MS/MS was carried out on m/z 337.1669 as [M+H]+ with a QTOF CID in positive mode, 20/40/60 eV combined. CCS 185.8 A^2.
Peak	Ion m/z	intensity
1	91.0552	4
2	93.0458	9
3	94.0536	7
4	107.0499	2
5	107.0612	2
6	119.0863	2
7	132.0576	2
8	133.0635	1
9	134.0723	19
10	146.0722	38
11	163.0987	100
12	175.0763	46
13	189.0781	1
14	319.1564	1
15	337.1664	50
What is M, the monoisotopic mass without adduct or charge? 336.1586
Possible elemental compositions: C13H25ClF4N2O (+1.4 ppm), C10H22FN8O2P (+2.6 ppm), C19H20N4O2 (+3.0 ppm), C16H21F5N2 (-8.5 ppm), C13H25ClN4O4 (+9.5 ppm); 41 CHNOPSFCl formulas within 10 ppm
Proposed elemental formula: C19H20N4O2
Peak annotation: 175.0763 C11H11O2+; 163.0987 C8H11N4+; 146.0722 C8H8N3+
Fingerprint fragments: 107.0499 = hydroxybenzyl, 91.0552 = benzyl/tropylium
Deduced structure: O=C(NCCc1nnc2ccccn12)c1cc2c(cc1O)CCCC2
